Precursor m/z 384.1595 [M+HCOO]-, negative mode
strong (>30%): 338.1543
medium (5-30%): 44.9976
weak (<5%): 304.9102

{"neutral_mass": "339.1617", "candidate_formulas": "C15H27ClFNO4 (+0.1 ppm), C16H25N3O3S (-1.1 ppm), C10H26N7O2PS (+2.0 ppm), C16H23ClFN5 (-3.8 ppm), C17H26NO4P (+4.0 ppm); 20 CHNOPSFCl formulas within 5 ppm", "formula": "C16H25N3O3S", "fragments": "338.1543 C16H24N3O3S-", "smiles": "Cc1noc(C)c1C(=O)NCC1(N2CCSCC2)CCOCC1", "instrument": "Orbitrap ID-X", "collision_energy": "NCE 15"}
